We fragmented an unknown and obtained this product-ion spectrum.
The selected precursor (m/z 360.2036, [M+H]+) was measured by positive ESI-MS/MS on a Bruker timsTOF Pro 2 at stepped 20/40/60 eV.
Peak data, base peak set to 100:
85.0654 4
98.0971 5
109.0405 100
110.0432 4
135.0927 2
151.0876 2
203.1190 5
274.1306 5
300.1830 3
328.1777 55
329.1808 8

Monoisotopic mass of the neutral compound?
359.1957
The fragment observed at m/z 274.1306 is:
C13H16N5O2+
What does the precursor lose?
CH4O (methanol) to 328.1777
Chemical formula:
C18H25N5O3
Report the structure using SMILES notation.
COC(C(=O)N1CCCCCC1c1noc(-c2cnn(C)c2)n1)C1CC1
